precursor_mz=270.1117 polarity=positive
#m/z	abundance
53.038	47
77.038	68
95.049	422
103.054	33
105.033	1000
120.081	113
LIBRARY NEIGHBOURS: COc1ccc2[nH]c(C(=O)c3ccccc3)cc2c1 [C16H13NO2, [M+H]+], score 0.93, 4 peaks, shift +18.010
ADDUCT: [M+H]+
NEUTRAL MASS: 269.1052
CANDIDATE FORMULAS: C16H15NO3 (-2.9 ppm), C8H17ClFN5O2 (-3.9 ppm), C9H20FN3OS2 (+4.6 ppm); 11 CHNOPSFCl formulas within 5 ppm
FORMULA: C16H15NO3
FRAGMENTS: 120.081 C8H10N+; 105.033 C7H5O+; 77.038 C6H5+
CLASS: Organic acids and derivatives > Carboxylic acids and derivatives
NAME: N-Benzoyl-l-phenylalanine
SMILES: O=C(NC(Cc1ccccc1)C(=O)O)c1ccccc1
REPORTED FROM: Penicillium brevicompactum
INSTRUMENT: Orbitrap ID-X
COLLISION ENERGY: NCE 60%
